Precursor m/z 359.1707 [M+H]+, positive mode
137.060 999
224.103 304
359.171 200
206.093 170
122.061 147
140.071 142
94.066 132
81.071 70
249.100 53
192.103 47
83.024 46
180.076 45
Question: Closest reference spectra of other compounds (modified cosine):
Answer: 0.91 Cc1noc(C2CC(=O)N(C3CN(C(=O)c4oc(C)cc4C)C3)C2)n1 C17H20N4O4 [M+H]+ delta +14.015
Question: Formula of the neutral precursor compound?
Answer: C18H22N4O4
Question: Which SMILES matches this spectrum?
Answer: CCc1cc(C)c(C(=O)N2CC(N3CC(c4nc(C)no4)CC3=O)C2)o1
Question: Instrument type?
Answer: Bruker timsTOF Pro 2
Question: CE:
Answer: 20/40/60 eV combined
Question: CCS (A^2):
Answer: 253.8
